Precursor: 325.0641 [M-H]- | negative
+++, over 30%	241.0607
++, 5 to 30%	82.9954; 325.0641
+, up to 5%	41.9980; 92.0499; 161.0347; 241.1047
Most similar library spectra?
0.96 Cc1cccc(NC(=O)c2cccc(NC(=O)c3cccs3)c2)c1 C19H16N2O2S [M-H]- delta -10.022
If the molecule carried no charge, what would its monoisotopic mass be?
326.0725
Candidate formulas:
C9H18N4O5S2 (-1.5 ppm), C17H17ClF2S (+1.9 ppm), C8H13F2N6O4P (+3.0 ppm), C17H14N2O3S (-3.5 ppm); 43 CHNOPSFCl formulas within 5 ppm
Which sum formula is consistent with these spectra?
C17H14N2O3S
Molecular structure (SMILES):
O=C(NCc1ccco1)c1cccc(NC(=O)c2cccs2)c1
Instrument:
Orbitrap ID-X
CE:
NCE 30%
